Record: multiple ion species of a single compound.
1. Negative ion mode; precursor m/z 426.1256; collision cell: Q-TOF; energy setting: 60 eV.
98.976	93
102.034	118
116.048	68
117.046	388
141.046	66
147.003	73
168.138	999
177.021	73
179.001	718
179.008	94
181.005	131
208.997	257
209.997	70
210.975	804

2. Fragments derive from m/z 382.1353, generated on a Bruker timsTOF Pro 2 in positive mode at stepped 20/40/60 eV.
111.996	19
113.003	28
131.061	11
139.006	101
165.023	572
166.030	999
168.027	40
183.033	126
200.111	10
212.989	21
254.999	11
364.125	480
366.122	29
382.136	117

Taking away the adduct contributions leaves 381.1274 from 426.1256 as [M+HCOO]-; 381.1280 from 382.1353 as [M+H]+.
Q: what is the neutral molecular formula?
C18H24ClN3O2S
What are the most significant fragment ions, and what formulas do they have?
from the [M+HCOO]- precursor, 210.975 C8H4ClN2OS-; 168.138 C10H18NO-; 147.003 C7H3N2S-; 117.046 C7H5N2-; 102.034 C7H4N-
Structural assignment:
CC1CCCC(NC(=O)CS(=O)Cc2cn3cc(Cl)ccc3n2)C1C
What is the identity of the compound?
2-({6-chloroimidazo[1,2-a]pyridin-2-yl}methanesulfinyl)-N-(2,3-dimethylcyclohexyl)acetamide
